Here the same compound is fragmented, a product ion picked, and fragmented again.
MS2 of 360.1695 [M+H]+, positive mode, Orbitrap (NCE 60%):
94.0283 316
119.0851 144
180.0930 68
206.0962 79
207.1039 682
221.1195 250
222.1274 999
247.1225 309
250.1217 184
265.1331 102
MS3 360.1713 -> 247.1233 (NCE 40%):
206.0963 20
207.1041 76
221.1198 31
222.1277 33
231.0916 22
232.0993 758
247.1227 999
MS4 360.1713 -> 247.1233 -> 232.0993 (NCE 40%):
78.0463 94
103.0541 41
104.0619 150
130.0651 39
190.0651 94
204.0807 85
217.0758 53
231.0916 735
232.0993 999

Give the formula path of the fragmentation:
C22H22N3O2+ -(C5H7NO2)-> C17H15N2+ -(CH3)-> C16H12N2+
Formula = C22H21N3O2
Smiles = Cc1cc2c(cc1C)CN(c1cccc(C(=O)NN=Cc3ccco3)c1)C2
